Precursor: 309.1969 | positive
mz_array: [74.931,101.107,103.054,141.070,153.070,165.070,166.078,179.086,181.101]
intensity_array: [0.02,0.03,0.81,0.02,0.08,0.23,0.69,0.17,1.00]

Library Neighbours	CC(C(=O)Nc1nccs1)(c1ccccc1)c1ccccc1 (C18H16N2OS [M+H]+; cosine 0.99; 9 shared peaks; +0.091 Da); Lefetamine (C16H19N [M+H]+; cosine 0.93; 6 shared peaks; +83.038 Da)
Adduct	[M+H]+
Neutral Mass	308.1889
Formula	C20H24N2O
Precursor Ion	C20H25N2O+
Fragments	181.101 C14H13+, 166.078 C13H10+, 103.054 C8H7+
Smiles	CN1CCN(C(=O)C(C)(c2ccccc2)c2ccccc2)CC1
Instrument	Orbitrap ID-X
Collision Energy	NCE 60%
